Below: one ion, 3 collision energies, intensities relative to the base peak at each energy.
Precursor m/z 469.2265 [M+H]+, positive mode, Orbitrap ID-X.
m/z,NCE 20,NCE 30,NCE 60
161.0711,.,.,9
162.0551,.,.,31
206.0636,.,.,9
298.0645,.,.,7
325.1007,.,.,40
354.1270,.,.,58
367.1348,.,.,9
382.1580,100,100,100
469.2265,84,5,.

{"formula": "C25H32N4O3S", "smiles": "COc1ccc(-n2c(NCCCN3CCOCC3)nc3sc4c(c3c2=O)CCCCC4)cc1"}
